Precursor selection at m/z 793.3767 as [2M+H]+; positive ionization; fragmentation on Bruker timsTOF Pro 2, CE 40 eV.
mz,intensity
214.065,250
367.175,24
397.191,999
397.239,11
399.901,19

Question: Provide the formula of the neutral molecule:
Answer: C18H28N4O4S
Question: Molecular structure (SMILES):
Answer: Cn1ncc2c1CCN(S(C)(=O)=O)C2C(=O)N1CCOCC2(CCCC2)C1
